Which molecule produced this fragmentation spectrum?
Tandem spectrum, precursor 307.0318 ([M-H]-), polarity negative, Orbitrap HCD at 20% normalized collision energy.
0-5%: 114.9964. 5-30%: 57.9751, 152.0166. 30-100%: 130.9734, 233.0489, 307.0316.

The [M-H]- assignment implies a neutral mass of 307.0318 + 1.0073 = 308.0391 Da.
43 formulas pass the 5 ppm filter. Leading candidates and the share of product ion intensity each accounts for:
C6H15Cl2FN6OS +0.5 ppm, 100%
C7H13ClN8S2 -0.8 ppm, 100%
C12H12N4O2S2 -3.5 ppm, 100%
Equally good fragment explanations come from C12H12N4O2S2 and C7H13ClN8S2. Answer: C12H12N4O2S2, with -3.5 ppm error and RDBE 9.
Assign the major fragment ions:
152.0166 C7H6NOS-, loss of C5H5N3OS
130.9734 C3H3N2S2-, loss of C9H8N2O2
57.9751 CNS-, loss of C11H11N3O2S
Fragment-to-structure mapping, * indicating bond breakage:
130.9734 *Sc1nnc(C)s1
Final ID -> Cc1nnc(SCC(=O)Nc2oc(C)c(C)c2C#N)s1 | C12H12N4O2S2
